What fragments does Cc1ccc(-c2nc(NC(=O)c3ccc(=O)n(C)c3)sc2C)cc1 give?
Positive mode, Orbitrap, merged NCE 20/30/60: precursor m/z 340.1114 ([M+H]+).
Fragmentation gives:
intense: m/z 136.039 [C7H6NO2+]
moderate: m/z 95.012 / 108.044 [C6H6NO+] / 340.111 [C18H18N3O2S+]
faint: m/z 68.049 [C4H6N+] / 80.049 [C5H6N+]
